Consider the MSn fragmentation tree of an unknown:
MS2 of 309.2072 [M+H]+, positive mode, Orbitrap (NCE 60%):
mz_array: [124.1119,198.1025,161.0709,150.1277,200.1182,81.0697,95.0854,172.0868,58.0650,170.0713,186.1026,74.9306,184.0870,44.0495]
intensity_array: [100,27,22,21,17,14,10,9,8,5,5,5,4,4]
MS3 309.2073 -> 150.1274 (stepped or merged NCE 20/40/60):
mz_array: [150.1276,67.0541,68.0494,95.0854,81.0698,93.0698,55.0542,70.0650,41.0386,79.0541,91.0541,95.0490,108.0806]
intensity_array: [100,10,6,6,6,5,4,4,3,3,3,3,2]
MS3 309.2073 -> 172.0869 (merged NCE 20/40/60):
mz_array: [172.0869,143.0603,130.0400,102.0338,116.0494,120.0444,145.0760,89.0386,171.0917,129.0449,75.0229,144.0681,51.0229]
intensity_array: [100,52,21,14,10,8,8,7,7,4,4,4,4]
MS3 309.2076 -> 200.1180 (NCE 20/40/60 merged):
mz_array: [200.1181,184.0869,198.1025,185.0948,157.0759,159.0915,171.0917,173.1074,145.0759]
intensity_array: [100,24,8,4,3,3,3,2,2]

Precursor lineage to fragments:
C19H25N4+ -(C9H9N3)-> C10H16N+
C19H25N4+ -(C9H15N)-> C10H10N3+
C19H25N4+ -(C7H11N)-> C12H14N3+
Question: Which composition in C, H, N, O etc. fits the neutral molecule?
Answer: C19H24N4
Question: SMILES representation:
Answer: C(#N)c1cc2c(nc1N1CC(N3CC4CCCC4C3)C1)CCC2
